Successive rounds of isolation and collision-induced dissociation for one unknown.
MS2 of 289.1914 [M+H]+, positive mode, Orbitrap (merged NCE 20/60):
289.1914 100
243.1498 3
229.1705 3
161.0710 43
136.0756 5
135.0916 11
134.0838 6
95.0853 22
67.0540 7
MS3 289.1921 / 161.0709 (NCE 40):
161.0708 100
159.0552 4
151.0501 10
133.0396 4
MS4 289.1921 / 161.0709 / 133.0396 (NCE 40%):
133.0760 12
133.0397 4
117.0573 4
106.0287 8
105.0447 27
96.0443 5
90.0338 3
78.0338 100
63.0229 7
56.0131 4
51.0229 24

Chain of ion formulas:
C17H25N2O2+, minus C8H16O gives C9H9N2O+, minus C2H4 gives C7H5N2O+
FORMULA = C17H24N2O2
SMILES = C1CCCC(COC)(C(=O)Nc2cnc3c(c2)CCC3)C1
